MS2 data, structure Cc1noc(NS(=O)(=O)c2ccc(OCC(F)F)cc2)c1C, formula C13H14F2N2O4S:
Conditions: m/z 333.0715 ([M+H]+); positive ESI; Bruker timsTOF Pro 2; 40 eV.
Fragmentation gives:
strong (>30%): 83.029 109.045 111.024 112.064 157.047 173.041 185.053
medium (5-30%): 71.036 77.039 84.081 86.060 92.026 95.060 109.029 205.013 221.008
